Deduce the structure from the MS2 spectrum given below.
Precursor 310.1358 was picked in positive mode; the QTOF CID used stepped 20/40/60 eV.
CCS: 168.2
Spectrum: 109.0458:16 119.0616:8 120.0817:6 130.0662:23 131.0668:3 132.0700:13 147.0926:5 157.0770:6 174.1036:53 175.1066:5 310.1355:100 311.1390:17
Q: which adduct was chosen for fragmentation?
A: [M+H]+
Q: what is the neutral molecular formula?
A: C18H16FN3O
Q: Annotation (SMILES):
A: Cc1cnn(-c2ccccc2)c1NC(=O)Cc1cccc(F)c1
